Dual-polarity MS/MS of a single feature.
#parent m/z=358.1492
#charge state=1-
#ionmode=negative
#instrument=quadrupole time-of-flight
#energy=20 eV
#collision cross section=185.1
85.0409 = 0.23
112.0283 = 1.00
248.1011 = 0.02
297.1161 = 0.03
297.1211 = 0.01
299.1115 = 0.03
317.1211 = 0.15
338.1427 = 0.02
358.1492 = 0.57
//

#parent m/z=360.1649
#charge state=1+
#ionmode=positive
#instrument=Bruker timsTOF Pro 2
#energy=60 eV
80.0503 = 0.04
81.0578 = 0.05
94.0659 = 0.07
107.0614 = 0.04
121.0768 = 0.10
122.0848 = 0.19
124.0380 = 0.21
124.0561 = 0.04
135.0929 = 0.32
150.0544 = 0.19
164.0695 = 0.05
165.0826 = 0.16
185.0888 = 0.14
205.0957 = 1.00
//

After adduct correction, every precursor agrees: 359.1565 from 358.1492 as [M-H]-; 359.1576 from 360.1649 as [M+H]+.
FORMULA: C15H20F3N5O2
FRAGMENTS: from the [M-H]- precursor, 85.0409 C3H5N2O-
SMILES: Cc1noc(C(C)NC(=O)C(C)c2c(C)nn(CC(F)(F)F)c2C)n1
